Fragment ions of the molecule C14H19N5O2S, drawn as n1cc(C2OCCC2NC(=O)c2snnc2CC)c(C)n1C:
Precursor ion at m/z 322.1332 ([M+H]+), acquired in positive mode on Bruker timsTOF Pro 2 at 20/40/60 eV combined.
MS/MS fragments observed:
84.974 201
85.010 107
94.066 69 C6H8N+
97.076 155 C5H9N2+
109.076 340 C6H9N2+
113.006 342
122.060 111 C7H8NO+
123.092 68 C7H11N2+
135.092 101 C8H11N2+
137.084 209
164.118 91 C9H14N3+
170.064 999
182.129 98 C9H16N3O+
198.058 139
208.108 87 C10H14N3O2+
294.127 83
